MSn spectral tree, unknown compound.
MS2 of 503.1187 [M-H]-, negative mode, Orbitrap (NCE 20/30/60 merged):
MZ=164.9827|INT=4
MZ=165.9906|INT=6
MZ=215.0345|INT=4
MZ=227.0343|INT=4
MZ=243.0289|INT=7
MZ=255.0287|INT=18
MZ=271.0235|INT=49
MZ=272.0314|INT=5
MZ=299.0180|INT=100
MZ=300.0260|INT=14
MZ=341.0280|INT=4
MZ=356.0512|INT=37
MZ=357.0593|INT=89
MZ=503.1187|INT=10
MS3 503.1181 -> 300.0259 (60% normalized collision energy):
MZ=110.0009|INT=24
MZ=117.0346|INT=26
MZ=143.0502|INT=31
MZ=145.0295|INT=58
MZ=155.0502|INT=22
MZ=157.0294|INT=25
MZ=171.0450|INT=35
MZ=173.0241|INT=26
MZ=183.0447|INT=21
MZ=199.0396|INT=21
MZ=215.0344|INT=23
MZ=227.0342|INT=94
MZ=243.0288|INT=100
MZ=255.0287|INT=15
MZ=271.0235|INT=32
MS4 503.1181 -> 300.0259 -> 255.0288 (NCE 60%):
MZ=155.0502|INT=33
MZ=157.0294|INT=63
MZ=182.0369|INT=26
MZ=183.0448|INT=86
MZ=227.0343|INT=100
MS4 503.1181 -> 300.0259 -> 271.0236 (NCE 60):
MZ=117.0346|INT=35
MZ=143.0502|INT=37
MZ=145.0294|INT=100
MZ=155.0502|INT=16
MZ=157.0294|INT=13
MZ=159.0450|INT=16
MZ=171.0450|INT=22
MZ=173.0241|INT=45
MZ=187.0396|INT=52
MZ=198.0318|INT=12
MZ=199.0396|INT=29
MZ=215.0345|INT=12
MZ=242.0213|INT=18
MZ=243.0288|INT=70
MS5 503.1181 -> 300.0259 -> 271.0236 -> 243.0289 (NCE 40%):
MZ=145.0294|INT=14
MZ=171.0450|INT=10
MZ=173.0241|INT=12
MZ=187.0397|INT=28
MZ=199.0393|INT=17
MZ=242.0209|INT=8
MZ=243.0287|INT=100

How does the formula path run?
C24H23O12- -(C9H15O5)-> C15H8O7- -(CHO2)-> C14H7O5-
C24H23O12- -(C9H15O5)-> C15H8O7- -(CHO)-> C14H7O6- -(CO)-> C13H7O5-
Q: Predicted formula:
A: C24H24O12
Q: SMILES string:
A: COc1cc(O)c2c(=O)c(OC3OC(C)C(O)C(O)C3O)c(-c3ccc(O)cc3)oc2c1OC(C)=O
